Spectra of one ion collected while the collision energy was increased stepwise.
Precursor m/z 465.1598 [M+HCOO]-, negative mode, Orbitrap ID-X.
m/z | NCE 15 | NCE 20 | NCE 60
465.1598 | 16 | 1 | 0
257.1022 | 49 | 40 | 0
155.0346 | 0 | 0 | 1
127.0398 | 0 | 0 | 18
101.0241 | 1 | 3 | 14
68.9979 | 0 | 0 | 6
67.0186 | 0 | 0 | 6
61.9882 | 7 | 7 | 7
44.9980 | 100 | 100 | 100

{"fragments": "257.1022 C12H17O6-, 127.0398 C6H7O3-, 101.0241 C4H5O3-, 44.9980 CHO2-", "formula": "C18H28O11", "class": "Organic oxygen compounds > Organooxygen compounds > Carbohydrates and carbohydrate conjugates", "smiles": "COC(=O)C1=COC(OC2OC(CO)C(O)C(O)C2O)C2C(C)OC(OC)CC12"}
